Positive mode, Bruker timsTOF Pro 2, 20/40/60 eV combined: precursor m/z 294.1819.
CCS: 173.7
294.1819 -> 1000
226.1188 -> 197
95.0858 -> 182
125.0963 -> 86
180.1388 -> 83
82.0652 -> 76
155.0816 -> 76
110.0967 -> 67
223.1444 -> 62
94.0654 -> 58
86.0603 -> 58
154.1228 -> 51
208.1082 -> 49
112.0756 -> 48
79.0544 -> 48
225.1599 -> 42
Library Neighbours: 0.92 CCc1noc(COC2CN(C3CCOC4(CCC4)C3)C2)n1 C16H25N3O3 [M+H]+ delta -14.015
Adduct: [M+H]+
Candidate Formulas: C15H23N3O3 (+2.3 ppm), C13H28NO4P (-3.3 ppm), C10H24ClN7O (+5.2 ppm), C8H20FN9O2 (+7.6 ppm), C15H26ClF2N (+8.3 ppm); 13 CHNOPSFCl formulas within 10 ppm
Formula: C15H23N3O3
Fragments: 226.1188 C10H16N3O3+, 125.0963 C8H13O+, 95.0858 C7H11+
Groups: tertiary amine
Smiles: Cc1noc(COC2CN(C3CCOC4(CCC4)C3)C2)n1
Name: 3-methyl-5-{[(1-{5-oxaspiro[3.5]nonan-8-yl}azetidin-3-yl)oxy]methyl}-1,2,4-oxadiazole
